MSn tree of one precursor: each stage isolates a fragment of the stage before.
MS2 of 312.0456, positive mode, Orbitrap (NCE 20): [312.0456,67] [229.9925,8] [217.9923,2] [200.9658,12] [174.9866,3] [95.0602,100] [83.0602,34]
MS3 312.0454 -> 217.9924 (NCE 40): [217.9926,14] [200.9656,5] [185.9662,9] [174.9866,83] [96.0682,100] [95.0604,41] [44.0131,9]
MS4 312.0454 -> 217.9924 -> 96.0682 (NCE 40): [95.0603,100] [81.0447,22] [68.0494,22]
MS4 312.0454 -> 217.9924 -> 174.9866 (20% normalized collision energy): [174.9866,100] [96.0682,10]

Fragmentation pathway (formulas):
C11H15BrN5O+ -(C5H6N2)-> C6H9BrN3O+ -(CHBrNO)-> C5H8N2+
C11H15BrN5O+ -(C5H6N2)-> C6H9BrN3O+ -(CHNO)-> C5H8BrN2+
Adduct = [M+H]+
Formula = C11H14BrN5O
Smiles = Brc1c(C)nn(C)c1C(=O)NCc1cnn(C)c1
Name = 4-bromo-1,3-dimethyl-N-[(1-methyl-1H-pyrazol-4-yl)methyl]-1H-pyrazole-5-carboxamide
